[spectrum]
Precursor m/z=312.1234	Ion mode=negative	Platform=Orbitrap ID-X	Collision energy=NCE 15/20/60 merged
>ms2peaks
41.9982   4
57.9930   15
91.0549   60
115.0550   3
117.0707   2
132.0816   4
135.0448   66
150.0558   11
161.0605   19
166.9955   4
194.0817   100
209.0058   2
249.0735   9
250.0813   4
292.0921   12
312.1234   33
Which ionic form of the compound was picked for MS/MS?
[M-H]-
MONOISOTOPIC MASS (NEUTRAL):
313.1314
Top-ranked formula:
C18H19NO4
Substructures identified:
carboxylic acid, amide, benzene ring
Assigned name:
CPA inhibitor
Proposed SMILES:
O=C(O)C(Cc1ccccc1)CN(O)C(=O)Cc1ccccc1
